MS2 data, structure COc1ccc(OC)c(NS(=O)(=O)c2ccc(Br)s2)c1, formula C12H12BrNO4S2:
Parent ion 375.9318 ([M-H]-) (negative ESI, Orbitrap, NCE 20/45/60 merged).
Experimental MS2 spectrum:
Strong (30-100%): m/z 375.931 [C12H11BrNO4S2-] / 78.918 [Br-] / 345.884 [C10H5BrNO4S2-]
Medium (5-30%): m/z 201.996 / 44.998 / 217.019 / 94.983 / 160.906 [C4H2BrS-] / 360.907 [C11H8BrNO4S2-] / 79.972 [C4S-] / 296.004 [C12H10NO4S2-] / 80.980 [C4HS-]
